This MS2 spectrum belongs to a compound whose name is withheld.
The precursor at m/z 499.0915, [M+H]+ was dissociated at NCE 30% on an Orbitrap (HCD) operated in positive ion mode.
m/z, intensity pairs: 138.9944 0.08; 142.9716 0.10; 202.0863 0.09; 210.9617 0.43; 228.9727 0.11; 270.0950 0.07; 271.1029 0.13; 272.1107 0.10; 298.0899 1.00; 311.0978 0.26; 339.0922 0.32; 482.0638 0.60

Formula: C25H23ClN2O3S2
Name: GNE-140
Smiles: O=C1NC(c2ccc(N3CCOCC3)cc2)(c2ccsc2)CC(O)=C1Sc1ccccc1Cl
